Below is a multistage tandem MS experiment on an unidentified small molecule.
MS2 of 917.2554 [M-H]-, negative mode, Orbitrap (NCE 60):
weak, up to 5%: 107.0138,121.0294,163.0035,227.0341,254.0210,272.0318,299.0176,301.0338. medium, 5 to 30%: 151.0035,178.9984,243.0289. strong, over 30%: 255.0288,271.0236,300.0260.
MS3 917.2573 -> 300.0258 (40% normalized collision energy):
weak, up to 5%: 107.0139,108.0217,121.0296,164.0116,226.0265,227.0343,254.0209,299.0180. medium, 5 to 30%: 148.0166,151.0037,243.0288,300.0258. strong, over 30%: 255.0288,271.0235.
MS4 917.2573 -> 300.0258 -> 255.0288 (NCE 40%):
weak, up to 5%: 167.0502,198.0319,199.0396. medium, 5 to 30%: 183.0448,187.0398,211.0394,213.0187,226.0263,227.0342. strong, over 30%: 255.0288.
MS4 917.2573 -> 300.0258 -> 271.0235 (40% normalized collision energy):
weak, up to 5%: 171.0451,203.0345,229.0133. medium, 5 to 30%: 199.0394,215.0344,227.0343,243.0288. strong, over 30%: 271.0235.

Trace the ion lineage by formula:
C39H49O25- -(C24H41O18)-> C15H8O7- -(CHO2)-> C14H7O5-
C39H49O25- -(C24H41O18)-> C15H8O7- -(CHO)-> C14H7O6-
{"formula": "C39H50O25", "class": "Flavonoids / Flavonoid glycosides", "np_class": "Shikimates and Phenylpropanoids > Flavonoids", "smiles": "CC1OC(OCC2OC(Oc3c(-c4ccc(O)c(O)c4)oc4cc(O)cc(O)c4c3=O)C(OC3OC(C)C(O)C(OC4OC(CO)C(O)C(O)C4O)C3O)C(O)C2O)C(O)C(O)C1O", "reported_from": "Monteverdia aquifolia"}
